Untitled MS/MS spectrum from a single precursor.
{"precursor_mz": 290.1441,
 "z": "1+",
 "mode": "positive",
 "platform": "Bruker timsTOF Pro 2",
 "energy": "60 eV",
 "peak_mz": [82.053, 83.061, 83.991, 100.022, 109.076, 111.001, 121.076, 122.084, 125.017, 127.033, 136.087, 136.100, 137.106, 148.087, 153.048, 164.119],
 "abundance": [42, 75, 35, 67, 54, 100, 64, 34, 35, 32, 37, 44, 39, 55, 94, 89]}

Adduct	[M+H]+
Formula	C14H19N5S
Smiles	CCc1nc(C)cc(N2CCN(c3nccs3)CC2)n1
